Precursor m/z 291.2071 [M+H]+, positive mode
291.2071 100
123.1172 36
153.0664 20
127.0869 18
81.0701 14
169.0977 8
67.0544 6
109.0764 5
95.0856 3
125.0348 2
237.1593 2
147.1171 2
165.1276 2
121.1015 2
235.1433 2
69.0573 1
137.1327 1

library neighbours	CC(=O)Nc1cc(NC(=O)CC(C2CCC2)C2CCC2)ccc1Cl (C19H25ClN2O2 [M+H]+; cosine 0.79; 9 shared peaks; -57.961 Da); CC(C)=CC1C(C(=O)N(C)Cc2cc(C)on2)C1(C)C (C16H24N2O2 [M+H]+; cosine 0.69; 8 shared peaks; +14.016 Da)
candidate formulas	C17H26N2O2 (+1.4 ppm), C16H31ClO2 (-4.9 ppm), C10H23FN8O (+6.7 ppm), C15H25F3N2 (+9.8 ppm); 8 CHNOPSFCl formulas within 10 ppm
formula	C17H26N2O2
precursor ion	C17H27N2O2+
fragments	153.0664 C7H9N2O2+; 127.0869 C6H11N2O+; 123.1172 C9H15+
smiles	N#CCC1(O)CCN(C(=O)CC(C2CCC2)C2CCC2)C1
instrument	Bruker timsTOF Pro 2
collision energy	20 eV
ccs	172.8
